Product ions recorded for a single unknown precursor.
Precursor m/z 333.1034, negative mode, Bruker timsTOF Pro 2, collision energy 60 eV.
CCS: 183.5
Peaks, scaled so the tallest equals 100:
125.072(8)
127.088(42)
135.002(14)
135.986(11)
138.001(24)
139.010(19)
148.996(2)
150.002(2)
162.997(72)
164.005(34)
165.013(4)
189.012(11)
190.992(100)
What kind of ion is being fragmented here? [M-H]-
Empirical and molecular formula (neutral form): C15H18N4O3S
Annotation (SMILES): COc1cccc2sc(NC(=O)N3CCC(C(N)=O)CC3)nc12
